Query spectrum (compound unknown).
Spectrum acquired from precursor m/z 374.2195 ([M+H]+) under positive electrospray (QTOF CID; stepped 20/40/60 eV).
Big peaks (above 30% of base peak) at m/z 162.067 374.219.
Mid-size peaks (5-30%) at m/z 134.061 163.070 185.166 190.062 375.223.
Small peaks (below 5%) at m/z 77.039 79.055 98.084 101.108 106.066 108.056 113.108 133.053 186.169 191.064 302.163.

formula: C19H27N5O3
smiles: Cc1[nH]c2ccnn2c(=O)c1CC(=O)N1CCN(C2CCOCC2)CC1C
name: 5-methyl-6-{2-[(2S)-2-methyl-4-(oxan-4-yl)piperazin-1-yl]-2-oxoethyl}-4H,7H-pyrazolo[1,5-a]pyrimidin-7-one
